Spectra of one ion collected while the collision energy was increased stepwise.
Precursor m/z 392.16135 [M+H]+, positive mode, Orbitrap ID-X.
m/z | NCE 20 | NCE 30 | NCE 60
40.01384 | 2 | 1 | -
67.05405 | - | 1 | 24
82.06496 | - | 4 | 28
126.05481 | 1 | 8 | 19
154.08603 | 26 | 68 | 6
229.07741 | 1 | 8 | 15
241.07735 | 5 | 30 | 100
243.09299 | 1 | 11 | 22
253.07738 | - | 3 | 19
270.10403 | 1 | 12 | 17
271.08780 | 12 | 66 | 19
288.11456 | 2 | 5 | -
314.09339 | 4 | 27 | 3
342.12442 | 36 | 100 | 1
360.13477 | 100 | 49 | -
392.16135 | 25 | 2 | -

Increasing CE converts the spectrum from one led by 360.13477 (C18H19FN3O4+) to one led by 241.07735 (C14H10FN2O+).
Question: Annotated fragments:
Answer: 360.13477 C18H19FN3O4+, 342.12442 C18H17FN3O3+, 314.09339 C16H13FN3O3+, 271.08780 C15H12FN2O2+, 270.10403 C15H13FN3O+, 253.07738 C15H10FN2O+, 243.09299 C14H12FN2O+, 241.07735 C14H10FN2O+
Question: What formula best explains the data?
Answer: C19H22FN3O5
Question: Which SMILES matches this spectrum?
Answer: C(=O)(OCC)N1CCC(Nc2c(C(=O)OC)c(=O)[nH]c3ccc(F)cc23)CC1
Question: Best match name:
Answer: METHYL 4-{[1-(ETHOXYCARBONYL)PIPERIDIN-4-YL]AMINO}-6-FLUORO-2-OXO-1,2-DIHYDROQUINOLINE-3-CARBOXYLATE
